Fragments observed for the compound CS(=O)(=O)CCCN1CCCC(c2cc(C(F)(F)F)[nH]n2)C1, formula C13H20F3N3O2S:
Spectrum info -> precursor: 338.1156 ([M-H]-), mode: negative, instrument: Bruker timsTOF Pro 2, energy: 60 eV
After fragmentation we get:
63.963 | 29 O2S-
78.987 | 46 CH3O2S-
148.025 | 16
161.034 | 100 C6H4F3N2-
175.048 | 18 C7H6F3N2-
188.044 | 16 C7H5F3N3-
203.079 | 20 C9H10F3N2-
216.076 | 30 C9H9F3N3-
